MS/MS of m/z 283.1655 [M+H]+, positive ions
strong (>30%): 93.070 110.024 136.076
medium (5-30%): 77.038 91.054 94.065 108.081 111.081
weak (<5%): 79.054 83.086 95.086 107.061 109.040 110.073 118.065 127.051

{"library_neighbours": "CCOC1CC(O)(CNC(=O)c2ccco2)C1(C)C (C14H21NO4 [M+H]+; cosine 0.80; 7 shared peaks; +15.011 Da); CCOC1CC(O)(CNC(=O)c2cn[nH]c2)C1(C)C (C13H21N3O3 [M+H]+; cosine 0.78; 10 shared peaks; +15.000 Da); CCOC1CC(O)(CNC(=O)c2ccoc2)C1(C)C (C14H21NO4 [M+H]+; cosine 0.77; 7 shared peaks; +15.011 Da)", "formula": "C14H22N2O4", "fragments": "136.076 C8H10NO+; 111.081 C7H11O+; 110.024 C5H4NO2+; 108.081 C7H10N+; 95.086 C7H11+; 94.065 C6H8N+; 93.070 C7H9+; 91.054 C7H7+", "groups": "amide; alcohol", "smiles": "CCOC1CC(CO)(NC(=O)c2cc(C)on2)C1(C)C", "instrument": "Bruker timsTOF Pro 2", "collision_energy": "40 eV", "ccs": "163.8"}
